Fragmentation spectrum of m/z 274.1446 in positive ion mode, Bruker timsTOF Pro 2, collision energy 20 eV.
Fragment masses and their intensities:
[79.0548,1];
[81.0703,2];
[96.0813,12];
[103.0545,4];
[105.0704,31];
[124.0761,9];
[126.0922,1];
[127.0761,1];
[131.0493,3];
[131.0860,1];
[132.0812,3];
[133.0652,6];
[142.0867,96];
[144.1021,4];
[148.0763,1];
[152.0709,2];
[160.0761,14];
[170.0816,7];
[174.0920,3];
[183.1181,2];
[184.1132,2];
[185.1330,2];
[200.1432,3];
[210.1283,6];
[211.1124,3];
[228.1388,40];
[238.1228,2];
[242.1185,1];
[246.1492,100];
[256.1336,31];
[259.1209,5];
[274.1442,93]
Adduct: [M+H]+
Neutral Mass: 273.1365
Precursor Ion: C16H20NO3+
Fragments: 246.1492 C15H20NO2+, 228.1388 C15H18NO+, 142.0867 C7H12NO2+
Neutral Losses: CO (carbon monoxide) to 246.1492, CH2O2 (formic acid (or H2O + CO)) to 228.1388
Formula: C16H19NO3
Rdbe: 8
Groups: carboxylic acid; amide; benzene ring; piperidine
Smiles: CC1CC(C(=O)O)CCN1C(=O)C1Cc2ccccc21
Name: rac-(2R,4R)-1-{bicyclo[4.2.0]octa-1,3,5-triene-7-carbonyl}-2-methylpiperidine-4-carboxylic acid
